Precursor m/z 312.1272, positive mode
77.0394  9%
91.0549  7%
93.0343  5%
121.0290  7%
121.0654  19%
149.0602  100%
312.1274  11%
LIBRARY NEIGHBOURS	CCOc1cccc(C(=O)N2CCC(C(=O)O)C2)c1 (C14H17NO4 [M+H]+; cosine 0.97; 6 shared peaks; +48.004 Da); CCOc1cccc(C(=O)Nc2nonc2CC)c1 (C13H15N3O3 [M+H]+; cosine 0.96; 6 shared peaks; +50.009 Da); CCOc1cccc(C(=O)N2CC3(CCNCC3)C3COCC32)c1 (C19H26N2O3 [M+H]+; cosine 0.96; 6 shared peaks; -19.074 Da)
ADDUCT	[M+H]+
NEUTRAL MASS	311.1191
CANDIDATE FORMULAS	C16H17N5S (-1.7 ppm), C15H21NO4S (+2.6 ppm), C18H18ClN3 (+3.2 ppm), C13H23F2NOS2 (+3.2 ppm); 35 CHNOPSFCl formulas within 10 ppm
FORMULA	C15H21NO4S
DIAGNOSTIC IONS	77.0394 = phenyl
SMILES	CCOc1cccc(C(=O)N2CCCC(S(C)(=O)=O)C2)c1
INSTRUMENT	Bruker timsTOF Pro 2
COLLISION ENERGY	20/40/60 eV combined
CCS	170.8
